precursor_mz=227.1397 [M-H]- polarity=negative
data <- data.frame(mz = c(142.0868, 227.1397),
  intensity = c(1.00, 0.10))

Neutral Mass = 228.1474
Candidate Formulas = C11H20N2O3 (-1.8 ppm)
Formula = C11H20N2O3
Fragments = 142.0868 C7H12NO2-
Smiles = C1CCCC(NC(=O)NC(C)C)(C(=O)O)C1
Instrument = Orbitrap ID-X
Collision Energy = NCE 15
